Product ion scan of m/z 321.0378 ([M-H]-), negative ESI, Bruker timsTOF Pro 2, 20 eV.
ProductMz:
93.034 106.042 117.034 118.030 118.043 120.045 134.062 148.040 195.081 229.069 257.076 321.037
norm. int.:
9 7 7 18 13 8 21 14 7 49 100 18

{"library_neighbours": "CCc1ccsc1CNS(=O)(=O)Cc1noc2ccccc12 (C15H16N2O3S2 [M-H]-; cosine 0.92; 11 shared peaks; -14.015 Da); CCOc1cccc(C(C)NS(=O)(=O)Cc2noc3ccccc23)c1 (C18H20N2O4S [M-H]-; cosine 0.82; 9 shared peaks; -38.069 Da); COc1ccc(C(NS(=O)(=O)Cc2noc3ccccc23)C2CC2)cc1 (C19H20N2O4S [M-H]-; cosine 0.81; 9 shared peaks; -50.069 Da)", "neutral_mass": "322.0446", "formula": "C14H14N2O3S2", "smiles": "c1ccc2onc(CS(=O)(=O)NCc3ccc(C)s3)c2c1", "name": "1-(1,2-benzoxazol-3-yl)-N-[(5-methylthiophen-2-yl)methyl]methanesulfonamide"}
